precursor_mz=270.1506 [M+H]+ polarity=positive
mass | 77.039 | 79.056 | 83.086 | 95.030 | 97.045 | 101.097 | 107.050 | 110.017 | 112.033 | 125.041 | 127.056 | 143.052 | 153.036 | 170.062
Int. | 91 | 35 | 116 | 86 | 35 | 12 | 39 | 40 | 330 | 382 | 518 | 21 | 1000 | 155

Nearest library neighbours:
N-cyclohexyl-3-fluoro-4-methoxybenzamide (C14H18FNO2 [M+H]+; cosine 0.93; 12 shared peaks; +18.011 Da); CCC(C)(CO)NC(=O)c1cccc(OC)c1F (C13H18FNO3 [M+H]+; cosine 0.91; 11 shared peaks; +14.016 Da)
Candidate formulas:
C7H20FN7OS (-0.3 ppm), C14H20FNO3 (+2.2 ppm), C12H22F3NS (+3.0 ppm), C9H23N3O4S (+8.9 ppm); 16 CHNOPSFCl formulas within 10 ppm
Give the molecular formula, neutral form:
C14H20FNO3
Write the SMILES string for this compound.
COc1cc(C(=O)NC(C)(C)C(C)(C)O)ccc1F
Instrument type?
Bruker timsTOF Pro 2
CE:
40 eV
CCS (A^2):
162.3
